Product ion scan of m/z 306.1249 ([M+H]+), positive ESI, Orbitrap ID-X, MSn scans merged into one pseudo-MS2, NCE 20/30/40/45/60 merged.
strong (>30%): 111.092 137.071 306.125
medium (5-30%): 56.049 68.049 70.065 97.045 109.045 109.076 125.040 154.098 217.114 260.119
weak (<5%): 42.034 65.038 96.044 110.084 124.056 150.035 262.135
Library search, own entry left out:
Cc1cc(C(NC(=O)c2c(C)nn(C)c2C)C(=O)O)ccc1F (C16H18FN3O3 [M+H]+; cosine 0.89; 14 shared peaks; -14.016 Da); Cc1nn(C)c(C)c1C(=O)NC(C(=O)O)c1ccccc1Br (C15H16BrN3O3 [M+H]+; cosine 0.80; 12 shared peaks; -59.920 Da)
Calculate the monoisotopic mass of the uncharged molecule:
305.1176
Possible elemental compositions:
C15H16FN3O3 (+0.2 ppm), C9H17FN7O2P (+3.6 ppm), C18H15N3O2 (+3.9 ppm); 19 CHNOPSFCl formulas within 5 ppm
Suggest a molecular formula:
C15H16FN3O3
What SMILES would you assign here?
c1ccc(F)c(C(NC(=O)c2c(C)nn(C)c2C)C(=O)O)c1
